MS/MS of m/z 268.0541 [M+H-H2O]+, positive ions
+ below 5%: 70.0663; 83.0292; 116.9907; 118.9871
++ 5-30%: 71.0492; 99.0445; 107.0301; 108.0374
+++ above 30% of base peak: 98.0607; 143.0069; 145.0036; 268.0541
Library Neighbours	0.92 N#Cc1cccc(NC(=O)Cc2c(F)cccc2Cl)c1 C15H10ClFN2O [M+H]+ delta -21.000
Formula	C13H13ClFNO3
Fragments	143.0069 C7H5ClF+; 108.0374 C7H5F+; 107.0301 C7H4F+; 98.0607 C5H8NO+; 71.0492 C4H7O+
Smiles	O=C(Cc1ccc(F)cc1Cl)NC1CC(C(=O)O)C1
Instrument	Bruker timsTOF Pro 2
Collision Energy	stepped 20/40/60 eV
Ccs	153.5
